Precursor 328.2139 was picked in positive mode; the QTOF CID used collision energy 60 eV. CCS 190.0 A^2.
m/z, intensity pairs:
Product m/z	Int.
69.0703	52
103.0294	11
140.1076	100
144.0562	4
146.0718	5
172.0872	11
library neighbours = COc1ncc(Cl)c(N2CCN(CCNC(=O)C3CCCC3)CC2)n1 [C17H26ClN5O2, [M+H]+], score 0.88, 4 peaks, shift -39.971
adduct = [M+H]+
formula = C18H25N5O
smiles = N#Cc1cccc(N2CCN(CCNC(=O)C3CCCC3)CC2)n1
